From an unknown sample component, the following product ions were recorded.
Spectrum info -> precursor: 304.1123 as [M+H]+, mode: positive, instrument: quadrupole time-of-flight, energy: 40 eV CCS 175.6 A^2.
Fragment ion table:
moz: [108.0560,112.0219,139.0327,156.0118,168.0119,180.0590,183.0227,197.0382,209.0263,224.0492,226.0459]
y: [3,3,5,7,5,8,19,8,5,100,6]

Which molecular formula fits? C15H17N3O2S. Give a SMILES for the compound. Cc1nc(-c2cnn(C)c2)sc1C(=O)OC1(C2CC2)CC1.
